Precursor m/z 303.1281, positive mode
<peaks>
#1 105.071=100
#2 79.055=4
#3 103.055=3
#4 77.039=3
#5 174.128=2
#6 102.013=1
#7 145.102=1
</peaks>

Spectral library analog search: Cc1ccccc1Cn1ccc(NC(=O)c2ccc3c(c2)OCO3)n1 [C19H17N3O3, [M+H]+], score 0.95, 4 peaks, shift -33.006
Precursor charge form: [M+H]+
Candidate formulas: C11H21ClF2N2O3 (-0.2 ppm), C15H18N4OS (+2.3 ppm), C10H24FN2O3PS (-7.0 ppm), C9H18ClF3N6 (-8.4 ppm); 40 CHNOPSFCl formulas within 10 ppm
MolecularFormula: C15H18N4OS
Peak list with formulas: 105.071 C8H9+, 103.055 C8H7+, 79.055 C6H7+, 77.039 C6H5+
Total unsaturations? 9
What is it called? 2-{cyclopropyl[(3-methylphenyl)methyl]amino}-N-(1,3,4-thiadiazol-2-yl)acetamide
What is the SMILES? Cc1cccc(CN(CC(=O)Nc2nncs2)C2CC2)c1
Which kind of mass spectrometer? Bruker timsTOF Pro 2
Which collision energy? 40 eV
CCS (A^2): 168.7
